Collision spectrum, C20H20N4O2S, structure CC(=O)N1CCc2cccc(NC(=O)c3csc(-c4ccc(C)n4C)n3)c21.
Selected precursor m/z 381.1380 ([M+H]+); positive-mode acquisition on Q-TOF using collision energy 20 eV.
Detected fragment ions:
Abundant: 339.128 [C18H19N4OS+],381.139 [C20H21N4O2S+]. Less abundant: 205.044 [C10H9N2OS+],321.118 [C18H17N4S+].
Ion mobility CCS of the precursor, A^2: 193.6
